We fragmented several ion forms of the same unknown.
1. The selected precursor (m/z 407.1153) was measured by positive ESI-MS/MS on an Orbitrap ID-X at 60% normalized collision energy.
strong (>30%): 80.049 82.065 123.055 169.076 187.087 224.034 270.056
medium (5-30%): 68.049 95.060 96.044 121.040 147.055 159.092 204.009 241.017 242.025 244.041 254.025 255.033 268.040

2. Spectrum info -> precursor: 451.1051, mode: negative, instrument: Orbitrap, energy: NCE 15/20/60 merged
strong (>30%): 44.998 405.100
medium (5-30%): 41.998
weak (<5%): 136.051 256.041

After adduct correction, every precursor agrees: 406.1080 from 407.1153 as [M+H]+, 406.1069 from 451.1051 as [M+HCOO]-.
Anyone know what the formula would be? C19H17F3N4OS. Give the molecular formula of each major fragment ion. from the [M+H]+ precursor, 270.056 C13H11F3NS+; 187.087 C11H11N2O+; 169.076 C11H9N2+; 123.055 C6H7N2O+; 80.049 C5H6N+. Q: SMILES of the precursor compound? NC(=O)c1cnccc1N1CCC(c2nc3cc(C(F)(F)F)ccc3s2)CC1.
